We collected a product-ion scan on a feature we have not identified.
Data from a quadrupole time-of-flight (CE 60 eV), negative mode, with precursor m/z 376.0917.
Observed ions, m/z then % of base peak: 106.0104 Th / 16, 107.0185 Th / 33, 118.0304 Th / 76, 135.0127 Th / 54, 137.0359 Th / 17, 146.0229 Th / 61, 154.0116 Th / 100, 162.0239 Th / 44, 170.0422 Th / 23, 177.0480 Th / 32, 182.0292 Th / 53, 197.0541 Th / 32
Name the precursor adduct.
[M-H]-
Neutral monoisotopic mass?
377.0987
Determine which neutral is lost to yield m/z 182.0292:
C10H9FNO2
So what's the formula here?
C18H14F3N3O3
In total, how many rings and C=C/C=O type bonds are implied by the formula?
12
Substructures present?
amide, benzene ring, aryl fluoride
Connectivity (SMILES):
CN(CC(=O)Nc1ccc(F)c(F)c1F)C(=O)Cc1noc2ccccc12
